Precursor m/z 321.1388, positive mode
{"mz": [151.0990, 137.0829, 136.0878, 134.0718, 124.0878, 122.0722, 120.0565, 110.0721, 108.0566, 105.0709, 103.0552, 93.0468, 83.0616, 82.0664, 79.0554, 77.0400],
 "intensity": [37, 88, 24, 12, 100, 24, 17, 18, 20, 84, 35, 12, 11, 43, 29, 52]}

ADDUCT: [M+H]+
NEUTRAL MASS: 320.1307
FORMULA: C15H20N4O2S
FRAGMENTS: 151.0990 C7H11N4+, 137.0829 C6H9N4+, 124.0878 C6H10N3+, 105.0709 C8H9+, 77.0400 C6H5+
DIAGNOSTIC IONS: 77.0400 = phenyl
GROUPS: sulfonamide, benzene ring
SMILES: Cn1c(CNS(=O)(=O)CCc2ccccc2)nnc1C1CC1
NAME: N-[(5-cyclopropyl-4-methyl-4H-1,2,4-triazol-3-yl)methyl]-2-phenylethane-1-sulfonamide
INSTRUMENT: Bruker timsTOF Pro 2
COLLISION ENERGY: 60 eV
CCS: 174.3
